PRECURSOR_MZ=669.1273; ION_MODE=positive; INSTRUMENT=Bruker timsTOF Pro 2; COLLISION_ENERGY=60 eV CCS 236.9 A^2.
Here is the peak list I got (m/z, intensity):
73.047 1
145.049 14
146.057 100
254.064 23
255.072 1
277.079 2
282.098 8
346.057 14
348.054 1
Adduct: [2M+Na]+
Formula: C12H13N5O4S
Smiles: Cc1cccc([N+](=O)[O-])c1S(=O)(=O)N1CCCn2ncnc21
